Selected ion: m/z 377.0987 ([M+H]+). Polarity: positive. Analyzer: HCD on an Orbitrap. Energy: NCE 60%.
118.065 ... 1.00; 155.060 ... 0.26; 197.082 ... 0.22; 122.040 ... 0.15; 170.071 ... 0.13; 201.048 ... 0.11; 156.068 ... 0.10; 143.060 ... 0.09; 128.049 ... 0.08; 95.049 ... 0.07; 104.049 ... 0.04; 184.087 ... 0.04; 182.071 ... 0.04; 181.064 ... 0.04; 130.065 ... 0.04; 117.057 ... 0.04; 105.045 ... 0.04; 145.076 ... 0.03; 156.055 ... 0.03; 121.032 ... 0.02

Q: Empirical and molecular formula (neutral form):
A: C19H13FN6S
Q: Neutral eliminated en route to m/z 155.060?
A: C9H7FN4S
Q: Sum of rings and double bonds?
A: 16
Q: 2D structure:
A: Cc1c(-c2nn3c(-c4cccc(F)c4)nnc3s2)cnn1-c1ccccc1
